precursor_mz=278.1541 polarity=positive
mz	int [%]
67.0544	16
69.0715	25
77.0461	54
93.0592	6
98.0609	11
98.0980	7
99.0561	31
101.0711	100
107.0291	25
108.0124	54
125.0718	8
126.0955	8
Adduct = [M+H]+
Neutral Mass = 277.1460
Candidate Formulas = C6H18F3N7O2 (-2.1 ppm), C11H23N3O3S (+2.9 ppm), C14H19F4N (+5.3 ppm); 13 CHNOPSFCl formulas within 10 ppm
Formula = C11H23N3O3S
Precursor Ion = C11H24N3O3S+
Smiles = CCNS(=O)(=O)CCNC(=O)N(C)CC1CCC1
Instrument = Bruker timsTOF Pro 2
Collision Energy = 60 eV
